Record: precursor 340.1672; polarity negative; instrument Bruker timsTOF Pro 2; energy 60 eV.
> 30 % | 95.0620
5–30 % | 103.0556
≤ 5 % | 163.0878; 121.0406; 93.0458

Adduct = [M-H]-
Formula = C19H23N3O3
Groups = carboxylic acid, amide, benzene ring, pyrazole
Smiles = N1(C(=O)CC(C)n2nc(C)cc2C)CCc2cccc(C(=O)O)c2C1
